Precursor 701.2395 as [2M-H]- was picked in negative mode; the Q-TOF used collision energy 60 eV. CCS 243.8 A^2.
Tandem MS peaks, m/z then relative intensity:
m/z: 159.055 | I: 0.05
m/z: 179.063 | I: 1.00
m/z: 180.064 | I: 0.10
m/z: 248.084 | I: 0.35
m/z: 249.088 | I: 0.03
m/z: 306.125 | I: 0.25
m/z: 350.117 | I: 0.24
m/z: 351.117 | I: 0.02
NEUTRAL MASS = 351.1230
FORMULA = C16H18FN3O5
FRAGMENTS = 306.125 C15H17FN3O3-, 248.084 C12H11FN3O2-, 179.063 C9H8FN2O-, 159.055 C9H7N2O-
SMILES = O=C(O)CC1COCCN1C(=O)c1cc(N2CCNC2=O)ccc1F
